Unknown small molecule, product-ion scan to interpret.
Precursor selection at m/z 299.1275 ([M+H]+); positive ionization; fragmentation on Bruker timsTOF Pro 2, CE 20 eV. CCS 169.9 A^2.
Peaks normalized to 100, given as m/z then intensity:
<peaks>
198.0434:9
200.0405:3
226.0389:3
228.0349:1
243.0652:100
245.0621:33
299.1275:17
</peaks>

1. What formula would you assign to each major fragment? 243.0652 C9H12ClN4O2+; 226.0389 C9H9ClN3O2+; 198.0434 C8H9ClN3O+
2. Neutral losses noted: C4H8 (butene) to 243.0652
3. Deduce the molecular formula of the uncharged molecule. C13H19ClN4O2
4. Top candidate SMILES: CC(C)(C)NC(=O)c1nc(N2CCOCC2)ncc1Cl
